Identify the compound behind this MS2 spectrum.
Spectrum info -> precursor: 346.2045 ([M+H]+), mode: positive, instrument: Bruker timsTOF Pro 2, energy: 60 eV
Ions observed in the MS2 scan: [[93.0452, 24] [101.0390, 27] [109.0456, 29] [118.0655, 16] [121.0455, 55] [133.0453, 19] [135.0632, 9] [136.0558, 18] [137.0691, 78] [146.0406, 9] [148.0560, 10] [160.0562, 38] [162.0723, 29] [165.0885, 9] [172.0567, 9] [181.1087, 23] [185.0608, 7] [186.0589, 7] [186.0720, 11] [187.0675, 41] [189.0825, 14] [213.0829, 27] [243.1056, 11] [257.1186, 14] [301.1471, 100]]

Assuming [M+H]+, subtracting the adduct gives 346.2045 - 1.0073 = 345.1972 Da for the neutral.
Tolerance 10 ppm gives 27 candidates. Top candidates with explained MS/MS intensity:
C17H31NO4S -0.5 ppm, 67%
C15H25F2N5O2 -1.2 ppm, 66%
C18H24FN5O +2.1 ppm, 99%
C13H27N7O2S +7.3 ppm, 79%
C15H28FN5OS -7.6 ppm, 58%
Evidence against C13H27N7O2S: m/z 109.0456 is matched only by C7H6F+ from C18H24FN5O.
Of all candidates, C18H24FN5O explains the product ions best (+2.1 ppm, RDBE 9).
Product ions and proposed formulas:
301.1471 C16H18FN4O+, loss of dimethylamine or ethylamine (C2H7N)
181.1087 C8H13N4O+, loss of C10H12FN
162.0723 C10H9FN+, loss of C8H16N4O
121.0455 C8H6F+, loss of C10H19N5O
109.0456 C7H6F+, loss of C11H19N5O; fluorobenzyl
101.0390 C8H5+, loss of C10H20FN5O
93.0452 C5H5N2+, loss of C13H20FN3O
Fragment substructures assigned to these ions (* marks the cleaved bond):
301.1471 *C(CNc1cc(N2CCOCC2)ncn1)c1ccc(F)cc1
181.1087 *Nc1cc(N2CCOCC2)ncn1
121.0455 *CC(*)c1ccc(F)cc1
109.0456 *C(*)c1ccc(F)cc1
The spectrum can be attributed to N-[2-(dimethylamino)-2-(4-fluorophenyl)ethyl]-6-(morpholin-4-yl)pyrimidin-4-amine, C18H24FN5O, CN(C)C(CNc1cc(N2CCOCC2)ncn1)c1ccc(F)cc1.
